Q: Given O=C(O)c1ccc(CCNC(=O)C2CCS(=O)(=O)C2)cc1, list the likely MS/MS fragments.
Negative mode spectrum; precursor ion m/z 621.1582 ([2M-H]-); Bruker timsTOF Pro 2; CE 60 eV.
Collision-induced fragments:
310.0765	100 C14H16NO5S-
90.9860	92 C2H3O2S-
135.0454	80 C8H7O2-
244.0983	55 C14H14NO3-
246.1131	32 C14H16NO3-
202.1234	17 C13H16NO-
200.1076	11 C13H14NO-
91.0553	9 C7H7-
63.9635	4 O2S-
